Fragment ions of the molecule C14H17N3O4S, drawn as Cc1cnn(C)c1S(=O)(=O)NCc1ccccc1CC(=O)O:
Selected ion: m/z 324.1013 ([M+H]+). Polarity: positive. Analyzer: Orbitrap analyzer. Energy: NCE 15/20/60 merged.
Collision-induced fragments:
324.1017 7 C14H18N3O4S+; 306.0913 10 C14H16N3O3S+; 176.0490 100 C5H10N3O2S+; 159.0224 24 C5H7N2O2S+; 149.0598 61 C9H9O2+; 131.0491 4 C9H7O+; 121.0647 34 C8H9O+; 103.0539 16 C8H7+; 97.0758 33 C5H9N2+; 96.0679 4 C5H8N2+
95.0601 8 C5H7N2+; 95.0488 12; 93.0696 67 C7H9+; 91.0539 21 C7H7+; 56.0493 5; 54.0336 6
